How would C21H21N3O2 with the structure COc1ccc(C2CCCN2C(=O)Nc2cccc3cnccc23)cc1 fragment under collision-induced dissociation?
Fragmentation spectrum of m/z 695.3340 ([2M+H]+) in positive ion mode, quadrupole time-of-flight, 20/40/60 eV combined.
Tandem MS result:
'161.0972': 12.6; '171.0556': 48.1; '178.1229': 16.8; '348.1711': 100.0
